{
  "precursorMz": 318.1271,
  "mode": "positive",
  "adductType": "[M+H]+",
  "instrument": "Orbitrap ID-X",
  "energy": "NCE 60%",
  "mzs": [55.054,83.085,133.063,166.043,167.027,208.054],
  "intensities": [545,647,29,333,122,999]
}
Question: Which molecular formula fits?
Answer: C16H19N3O2S
Question: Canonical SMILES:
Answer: CC(=O)Nc1ccc2nc(NC(=O)C3CCCCC3)sc2c1
